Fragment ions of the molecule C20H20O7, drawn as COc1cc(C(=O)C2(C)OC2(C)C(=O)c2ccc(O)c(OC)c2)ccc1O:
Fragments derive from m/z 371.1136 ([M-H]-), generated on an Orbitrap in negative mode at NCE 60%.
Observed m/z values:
**large (over 30%)** 108.0215; 134.0371; 178.0268
**medium (5 to 30%)** 109.0292; 123.0086; 123.0450; 136.0163; 150.0320; 162.0321; 164.0477; 191.0345; 205.0500
